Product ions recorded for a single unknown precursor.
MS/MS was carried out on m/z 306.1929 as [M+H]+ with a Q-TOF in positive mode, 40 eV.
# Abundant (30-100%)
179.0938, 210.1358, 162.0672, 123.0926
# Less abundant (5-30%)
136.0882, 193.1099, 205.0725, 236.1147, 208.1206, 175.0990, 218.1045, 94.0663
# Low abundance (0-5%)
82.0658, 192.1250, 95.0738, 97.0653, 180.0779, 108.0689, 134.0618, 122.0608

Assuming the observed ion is [M+H]+, M is 306.1929 - 1.0073 = 305.1856 Da.
For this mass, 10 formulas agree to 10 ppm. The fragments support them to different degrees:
C15H23N5O2 +1.5 ppm, 100%
C15H31NOS2 +3.0 ppm, 68%
C10H24ClN9 +4.3 ppm, 67%
C13H22F3N5 +9.5 ppm, 91%
Only C15H23N5O2 explains m/z 205.0725, assigning it to C9H9N4O2+; C13H22F3N5 does not.
Note: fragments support C15H23N5O2 best. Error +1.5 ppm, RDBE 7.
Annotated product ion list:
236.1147 C10H14N5O2+, loss of C5H10
210.1358 C9H16N5O+, loss of C6H8O
208.1206 C9H14N5O+, loss of C6H10O
205.0725 C9H9N4O2+, loss of C6H15N
193.1099 C9H13N4O+, loss of C6H11NO
179.0938 C8H11N4O+, loss of C7H13NO
175.0990 C9H11N4+, loss of C6H13NO2
162.0672 C8H8N3O+, loss of C7H16N2O
136.0882 C7H10N3+, loss of C8H14N2O2
Candidate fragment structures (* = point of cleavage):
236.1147 *C(=O)N1CCC(c2n[nH]c(C(=O)NC)n2)CC1
210.1358 *N1CCC(c2n[nH]c(C(=O)NC)n2)CC1
208.1206 *N1CCC(c2n[nH]c(C(=O)NC)n2)CC1
205.0725 *C(=O)c1nc(C2CCN(C(*)=O)CC2)n[nH]1
In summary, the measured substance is CNC(=O)c1nc(C2CCN(C(=O)CC3CC3C)CC2)n[nH]1, of composition C15H23N5O2.
